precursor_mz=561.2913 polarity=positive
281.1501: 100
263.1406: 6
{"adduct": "[2M+H]+", "neutral_mass": "280.1423", "formula": "C14H20N2O4", "smiles": "Cc1noc(C)c1NC(=O)CC1CCC(C(=O)O)CC1", "instrument": "Bruker timsTOF Pro 2", "collision_energy": "20 eV", "ccs": "223.0"}
